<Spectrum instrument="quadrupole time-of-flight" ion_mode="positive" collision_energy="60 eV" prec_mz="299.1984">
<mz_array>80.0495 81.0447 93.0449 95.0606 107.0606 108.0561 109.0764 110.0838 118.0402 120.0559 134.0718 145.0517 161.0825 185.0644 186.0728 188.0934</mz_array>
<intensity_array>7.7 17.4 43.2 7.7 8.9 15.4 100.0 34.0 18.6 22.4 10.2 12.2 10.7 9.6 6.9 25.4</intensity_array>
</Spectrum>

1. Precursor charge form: [M+H]+
2. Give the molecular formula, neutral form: C16H22N6
3. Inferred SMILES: c1cnn(-c2cncc(N3CCN(C4CCCC4)CC3)n2)c1
